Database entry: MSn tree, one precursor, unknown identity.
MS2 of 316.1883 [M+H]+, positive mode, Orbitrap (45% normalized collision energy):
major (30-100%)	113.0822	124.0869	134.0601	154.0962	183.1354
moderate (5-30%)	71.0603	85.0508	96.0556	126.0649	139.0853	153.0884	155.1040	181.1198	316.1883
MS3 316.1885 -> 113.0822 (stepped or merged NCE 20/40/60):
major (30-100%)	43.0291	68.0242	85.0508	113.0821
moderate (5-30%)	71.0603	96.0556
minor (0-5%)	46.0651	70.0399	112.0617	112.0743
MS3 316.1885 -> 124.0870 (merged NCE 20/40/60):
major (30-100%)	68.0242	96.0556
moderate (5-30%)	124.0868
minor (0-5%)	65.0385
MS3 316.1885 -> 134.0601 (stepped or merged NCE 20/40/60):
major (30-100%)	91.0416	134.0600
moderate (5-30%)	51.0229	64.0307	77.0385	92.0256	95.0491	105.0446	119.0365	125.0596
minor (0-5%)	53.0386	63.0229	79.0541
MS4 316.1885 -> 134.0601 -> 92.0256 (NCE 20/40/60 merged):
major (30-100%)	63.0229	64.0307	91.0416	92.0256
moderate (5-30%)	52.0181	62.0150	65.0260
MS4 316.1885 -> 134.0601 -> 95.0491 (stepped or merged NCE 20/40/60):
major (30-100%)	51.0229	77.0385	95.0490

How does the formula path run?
C15H22N7O+ -(C7H14N6)-> C8H8NO+ -(C2H4N)-> C6H4O+
C15H22N7O+ -(C7H14N6)-> C8H8NO+ -(C2HN)-> C6H7O+
Question: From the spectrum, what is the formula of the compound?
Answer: C15H21N7O
Question: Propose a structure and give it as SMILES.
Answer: CCNc1nc(NCC)nc(NN=Cc2ccc(OC)cc2)n1
